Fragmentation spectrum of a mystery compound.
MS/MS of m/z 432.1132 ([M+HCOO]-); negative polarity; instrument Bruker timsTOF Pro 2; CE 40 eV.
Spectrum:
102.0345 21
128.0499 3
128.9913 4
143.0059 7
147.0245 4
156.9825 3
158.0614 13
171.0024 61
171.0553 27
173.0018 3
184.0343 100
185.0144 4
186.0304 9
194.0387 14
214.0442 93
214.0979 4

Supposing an [M+HCOO]- ion, M works out to 432.1132 - 44.9982 = 387.1150 Da.
Elemental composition C20H19ClFN3O2 (0.0 ppm, RDBE 12), picked from 133 formulas within 10 ppm.
Fragment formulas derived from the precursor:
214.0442 C10H10ClFNO-, loss of C11H10N2O3
184.0343 C9H8ClFN-, loss of C12H12N2O4
171.0553 C10H7N2O-, loss of C11H13ClFNO3
171.0024 C8H5ClFO-, loss of C13H15N3O3
158.0614 C10H8NO-, loss of C11H12ClFN2O3
143.0059 C7H5ClF-, loss of C14H15N3O4
102.0345 C7H4N-, loss of C14H16ClFN2O4
Proposed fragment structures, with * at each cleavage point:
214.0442 *N1CCOC(c2ccc(F)c(Cl)c2)C1
171.0553 *C(=O)NC(C)c1cccc(C#N)c1
143.0059 *C(*)c1ccc(F)c(Cl)c1
102.0345 *c1cccc(C#N)c1
Identity: 2-(3-chloro-4-fluorophenyl)-N-[1-(3-cyanophenyl)ethyl]morpholine-4-carboxamide, C20H19ClFN3O2, structure CC(NC(=O)N1CCOC(c2ccc(F)c(Cl)c2)C1)c1cccc(C#N)c1.
Isomeric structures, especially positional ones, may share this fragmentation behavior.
